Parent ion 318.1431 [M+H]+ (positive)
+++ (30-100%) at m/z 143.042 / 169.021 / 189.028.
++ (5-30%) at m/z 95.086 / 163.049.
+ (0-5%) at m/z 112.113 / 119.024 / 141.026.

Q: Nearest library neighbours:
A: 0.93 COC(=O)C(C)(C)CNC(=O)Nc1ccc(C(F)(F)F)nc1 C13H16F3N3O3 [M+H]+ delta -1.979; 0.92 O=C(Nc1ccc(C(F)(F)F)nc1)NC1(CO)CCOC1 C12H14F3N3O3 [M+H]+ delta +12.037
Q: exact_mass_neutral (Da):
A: 317.1351
Q: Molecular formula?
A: C14H18F3N3O2
Q: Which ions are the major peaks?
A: 189.028 C7H4F3N2O+, 169.021 C7H3F2N2O+, 163.049 C6H6F3N2+, 143.042 C6H5F2N2+, 112.113 C7H14N+, 95.086 C7H11+
Q: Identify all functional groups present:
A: alcohol, urea, pyridine, trifluoromethyl
Q: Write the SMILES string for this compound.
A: O=C(NCC1CCCCC1O)Nc1ccc(C(F)(F)F)nc1
Q: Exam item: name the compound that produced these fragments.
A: 3-{[(1S,2R)-2-hydroxycyclohexyl]methyl}-1-[6-(trifluoromethyl)pyridin-3-yl]urea
Q: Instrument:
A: Bruker timsTOF Pro 2
Q: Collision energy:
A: 40 eV
Q: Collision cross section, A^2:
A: 172.1
